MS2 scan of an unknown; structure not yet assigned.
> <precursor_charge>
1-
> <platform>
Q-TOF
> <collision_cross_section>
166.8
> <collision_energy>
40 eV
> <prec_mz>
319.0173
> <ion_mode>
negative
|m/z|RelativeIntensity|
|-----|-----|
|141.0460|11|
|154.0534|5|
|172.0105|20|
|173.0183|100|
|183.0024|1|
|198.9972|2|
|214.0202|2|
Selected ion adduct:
[M-H]-
Chemical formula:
C12H9ClN6OS
Proposed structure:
n1nncn1CC(=O)Nc1cccnc1-c1ccc(Cl)s1
Name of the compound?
N-[2-(5-chlorothiophen-2-yl)pyridin-3-yl]-2-(1H-1,2,3,4-tetrazol-1-yl)acetamide
